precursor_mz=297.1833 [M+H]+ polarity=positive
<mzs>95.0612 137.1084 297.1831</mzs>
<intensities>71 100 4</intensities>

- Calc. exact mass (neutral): 296.1749
- Formulas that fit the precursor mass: C18H23F3 (+2.8 ppm), C16H20N6 (+3.6 ppm), C12H26ClFN4O (-6.4 ppm), C15H24N2O4 (+8.2 ppm); 22 CHNOPSFCl formulas within 10 ppm
- What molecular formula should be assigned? C16H20N6
- Which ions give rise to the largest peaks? 137.1084 C8H13N2+, 95.0612 C5H7N2+
- Which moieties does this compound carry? benzene ring, pyrazole
- Can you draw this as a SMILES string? CC(C)n1cc(CNc2nncn2-c2ccccc2)c(C)n1
- MS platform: Bruker timsTOF Pro 2
- CE: 20/40/60 eV combined
